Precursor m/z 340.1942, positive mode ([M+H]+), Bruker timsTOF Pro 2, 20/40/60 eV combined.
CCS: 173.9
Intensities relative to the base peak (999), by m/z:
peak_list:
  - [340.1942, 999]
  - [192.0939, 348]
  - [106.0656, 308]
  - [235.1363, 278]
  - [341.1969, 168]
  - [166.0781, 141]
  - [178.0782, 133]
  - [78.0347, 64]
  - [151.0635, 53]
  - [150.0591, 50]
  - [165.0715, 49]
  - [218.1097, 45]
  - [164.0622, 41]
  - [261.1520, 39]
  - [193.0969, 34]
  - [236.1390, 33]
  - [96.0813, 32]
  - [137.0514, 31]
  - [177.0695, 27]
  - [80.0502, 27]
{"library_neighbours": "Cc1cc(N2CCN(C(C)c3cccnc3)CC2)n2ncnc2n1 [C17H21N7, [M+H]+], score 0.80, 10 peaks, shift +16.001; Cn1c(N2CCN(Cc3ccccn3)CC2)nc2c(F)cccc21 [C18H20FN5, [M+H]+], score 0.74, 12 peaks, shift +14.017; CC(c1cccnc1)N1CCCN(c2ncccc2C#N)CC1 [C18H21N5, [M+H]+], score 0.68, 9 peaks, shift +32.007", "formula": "C19H22FN5", "fragments": "235.1363 C12H16FN4+, 192.0939 C10H11FN3+, 106.0656 C7H8N+", "groups": "tertiary amine; benzene ring; pyridine; piperazine; imidazole; aryl fluoride", "smiles": "c12cccc(F)c1nc(N1CCN(C(C)c3ccccn3)CC1)n2C"}
